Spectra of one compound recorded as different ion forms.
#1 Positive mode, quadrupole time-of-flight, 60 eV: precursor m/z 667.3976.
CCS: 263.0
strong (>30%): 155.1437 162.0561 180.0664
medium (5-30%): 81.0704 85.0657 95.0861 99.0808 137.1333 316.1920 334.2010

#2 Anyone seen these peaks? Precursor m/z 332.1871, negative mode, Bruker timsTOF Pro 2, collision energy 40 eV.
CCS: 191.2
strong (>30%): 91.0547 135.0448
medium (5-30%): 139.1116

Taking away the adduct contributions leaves 333.1952 from 667.3976 as [2M+H]+; 333.1944 from 332.1871 as [M-H]-.
What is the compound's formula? C19H27NO4
Major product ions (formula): from the [M-H]- precursor, 139.1116 C9H15O-, 135.0448 C8H7O2-, 91.0547 C7H7-
What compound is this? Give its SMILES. CC(C)(C)C1OCCCC1CNC(=O)Cc1cccc(C(=O)O)c1
